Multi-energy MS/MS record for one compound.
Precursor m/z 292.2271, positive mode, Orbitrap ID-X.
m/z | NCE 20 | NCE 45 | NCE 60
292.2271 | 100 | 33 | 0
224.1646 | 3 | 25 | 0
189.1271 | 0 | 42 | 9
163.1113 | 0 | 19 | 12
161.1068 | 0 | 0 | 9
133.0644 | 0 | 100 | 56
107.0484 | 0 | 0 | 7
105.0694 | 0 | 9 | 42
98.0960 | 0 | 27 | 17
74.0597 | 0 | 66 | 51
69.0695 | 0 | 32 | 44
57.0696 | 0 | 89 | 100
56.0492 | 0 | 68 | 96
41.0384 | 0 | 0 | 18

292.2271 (C18H30NO2+) rules the low-energy spectrum, and 57.0696 (C4H9+) rules the high-energy one.
Question: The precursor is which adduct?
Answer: [M+H]+
Question: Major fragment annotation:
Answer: 224.1646 C13H22NO2+; 189.1271 C13H17O+; 163.1113 C11H15O+; 133.0644 C9H9O+; 105.0694 C8H9+; 98.0960 C6H12N+; 74.0597 C3H8NO+; 69.0695 C5H9+
Question: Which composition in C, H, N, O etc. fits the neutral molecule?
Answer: C18H29NO2
Question: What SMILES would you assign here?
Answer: CC(C)(C)c1ccc(OCC(O)CNC2CCCC2)cc1
